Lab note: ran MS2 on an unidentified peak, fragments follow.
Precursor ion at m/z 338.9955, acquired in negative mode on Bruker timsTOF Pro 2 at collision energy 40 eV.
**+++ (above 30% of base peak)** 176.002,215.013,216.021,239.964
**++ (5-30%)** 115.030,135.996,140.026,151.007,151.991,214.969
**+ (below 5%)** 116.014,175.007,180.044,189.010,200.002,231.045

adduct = [M-H]-
formula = C12H9ClN4O4S
smiles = Cn1nc(NS(=O)(=O)c2ccc(C#N)c(Cl)c2)cc1C(=O)O
